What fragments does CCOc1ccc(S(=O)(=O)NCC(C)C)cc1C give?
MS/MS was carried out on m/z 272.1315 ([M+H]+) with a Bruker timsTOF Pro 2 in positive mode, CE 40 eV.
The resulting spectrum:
mass	I(rel) %	label
65.0387	3
77.0385	25	C6H5+
78.0466	7	C6H6+
79.0545	34	C6H7+
91.0545	100	C7H7+
95.0491	3
105.0338	8	C7H5O+
105.0699	21	C8H9+
106.0418	23	C7H6O+
107.0859	6	C8H11+
115.0545	20	C9H7+
117.0701	4	C9H9+
120.0569	5	C8H8O+
123.0444	24
135.0809	19	C9H11O+
151.0765	2
CCS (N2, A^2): 165.0
